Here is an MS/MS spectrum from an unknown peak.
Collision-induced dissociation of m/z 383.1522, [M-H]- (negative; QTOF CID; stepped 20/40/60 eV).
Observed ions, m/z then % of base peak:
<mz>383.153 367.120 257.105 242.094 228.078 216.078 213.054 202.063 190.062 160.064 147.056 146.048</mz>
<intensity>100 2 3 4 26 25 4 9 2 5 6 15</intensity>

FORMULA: C20H21FN4O3
SMILES: N1(C(=O)c2ccc3[nH]c(=O)n(C)c3c2)CCN(c2ccc(F)cc2OC)CC1
